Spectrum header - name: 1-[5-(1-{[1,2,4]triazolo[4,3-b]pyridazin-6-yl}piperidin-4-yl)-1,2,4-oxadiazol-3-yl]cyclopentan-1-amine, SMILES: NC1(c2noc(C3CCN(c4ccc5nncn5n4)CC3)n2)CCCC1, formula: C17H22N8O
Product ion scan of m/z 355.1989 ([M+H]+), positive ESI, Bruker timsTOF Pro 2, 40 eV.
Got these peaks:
tall [> 30 %]	148.062, 202.109, 272.126
medium [5–30 %]	82.066, 121.052, 174.078, 230.104
short [≤ 5 %]	84.082
CCS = 178.2
